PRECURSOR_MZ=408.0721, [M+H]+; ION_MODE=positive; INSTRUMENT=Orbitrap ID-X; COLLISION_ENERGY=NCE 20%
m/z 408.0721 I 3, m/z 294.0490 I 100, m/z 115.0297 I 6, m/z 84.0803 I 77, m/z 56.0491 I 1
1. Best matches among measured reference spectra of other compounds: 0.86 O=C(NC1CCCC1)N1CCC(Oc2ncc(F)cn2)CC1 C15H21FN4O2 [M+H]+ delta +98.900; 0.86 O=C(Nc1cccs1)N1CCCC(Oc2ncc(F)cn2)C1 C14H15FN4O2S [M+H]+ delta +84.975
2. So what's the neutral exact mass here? 407.0645
3. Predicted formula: C18H19BrFN3O2
4. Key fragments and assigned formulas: 294.0490 C14H17BrNO+; 115.0297 C4H4FN2O+; 84.0803 C5H10N+
5. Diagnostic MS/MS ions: 84.0803 = tetrahydropyridinium (piperidine type)
6. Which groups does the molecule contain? amide, benzene ring, piperidine, pyrimidine, aryl fluoride, aryl bromide
7. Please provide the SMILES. O=C(CCc1ccccc1Br)N1CCC(Oc2ncc(F)cn2)CC1
